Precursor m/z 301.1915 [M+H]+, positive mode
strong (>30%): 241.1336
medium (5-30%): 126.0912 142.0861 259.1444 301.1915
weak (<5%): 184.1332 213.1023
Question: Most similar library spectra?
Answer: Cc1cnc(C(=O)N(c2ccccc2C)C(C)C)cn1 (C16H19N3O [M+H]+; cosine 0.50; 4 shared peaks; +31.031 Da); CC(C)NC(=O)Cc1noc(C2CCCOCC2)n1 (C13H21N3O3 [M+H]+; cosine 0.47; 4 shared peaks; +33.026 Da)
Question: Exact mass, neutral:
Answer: 300.1838
Question: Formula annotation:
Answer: C18H24N2O2
Question: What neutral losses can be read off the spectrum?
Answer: C3H6 (propene) to 259.1444
Question: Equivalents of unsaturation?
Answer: 8
Question: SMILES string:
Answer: [nH]1cc(C2CCC(=O)N2CCCOC(C)C)c2ccccc12
Question: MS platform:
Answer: Orbitrap ID-X
Question: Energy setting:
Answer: NCE 20%
